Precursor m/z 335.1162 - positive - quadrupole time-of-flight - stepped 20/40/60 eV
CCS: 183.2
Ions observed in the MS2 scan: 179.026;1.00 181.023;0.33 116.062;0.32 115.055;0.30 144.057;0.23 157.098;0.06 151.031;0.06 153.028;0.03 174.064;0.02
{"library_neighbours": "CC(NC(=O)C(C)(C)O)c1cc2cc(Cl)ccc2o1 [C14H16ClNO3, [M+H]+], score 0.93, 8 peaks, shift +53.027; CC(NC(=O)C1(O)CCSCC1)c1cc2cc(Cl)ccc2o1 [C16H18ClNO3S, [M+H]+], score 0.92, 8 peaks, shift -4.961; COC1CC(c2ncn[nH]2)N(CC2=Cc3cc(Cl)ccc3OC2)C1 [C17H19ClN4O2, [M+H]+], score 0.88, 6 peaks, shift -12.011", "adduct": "[M+H]+", "neutral_mass": "334.1084", "candidate_formulas": "C18H14F4N2 (-1.2 ppm), C17H19ClN2O3 (+1.5 ppm), C11H20ClN6O2P (+4.6 ppm), C11H21ClF2N2O5 (-5.3 ppm), C12H17ClF2N6O (-9.3 ppm); 79 CHNOPSFCl formulas within 10 ppm", "formula": "C17H19ClN2O3", "fragments": "179.026 C10H8ClO+, 116.062 C9H8+, 115.055 C9H7+", "smiles": "CCN1CC(C(=O)NC(C)c2cc3cc(Cl)ccc3o2)CC1=O"}
